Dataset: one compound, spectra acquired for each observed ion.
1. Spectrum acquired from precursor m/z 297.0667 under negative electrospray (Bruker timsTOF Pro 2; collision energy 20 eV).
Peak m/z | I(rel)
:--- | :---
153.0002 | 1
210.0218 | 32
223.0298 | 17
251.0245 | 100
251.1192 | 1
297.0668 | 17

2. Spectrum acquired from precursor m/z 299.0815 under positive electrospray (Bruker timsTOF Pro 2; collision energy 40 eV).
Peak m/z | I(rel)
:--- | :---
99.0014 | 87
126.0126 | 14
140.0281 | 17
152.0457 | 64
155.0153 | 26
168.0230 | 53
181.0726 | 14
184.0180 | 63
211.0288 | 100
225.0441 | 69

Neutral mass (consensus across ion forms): 298.0740 from 297.0667 as [M-H]-; 298.0742 from 299.0815 as [M+H]+
Formula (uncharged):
C11H14N4O4S
Major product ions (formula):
from the [M+H]+ precursor, 225.0441 C8H9N4O2S+, 211.0288 C7H7N4O2S+, 181.0726 C7H9N4O2+
Structure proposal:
CCOC(=O)CSc1nc2c([nH]1)c(=O)n(C)c(=O)n2C
